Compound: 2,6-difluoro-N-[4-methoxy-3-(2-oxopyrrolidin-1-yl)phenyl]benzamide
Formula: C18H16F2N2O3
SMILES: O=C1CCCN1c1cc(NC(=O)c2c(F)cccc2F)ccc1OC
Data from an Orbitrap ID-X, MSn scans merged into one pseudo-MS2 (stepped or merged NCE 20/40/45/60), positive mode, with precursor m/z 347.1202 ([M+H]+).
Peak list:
- strong (30-100%): 347.1203 / 141.0145 / 63.0228
- medium (5-30%): 329.1097 / 277.0786 / 191.0814 / 190.0862 / 175.0628 / 163.0501 / 141.0257 / 118.0650 / 69.0332
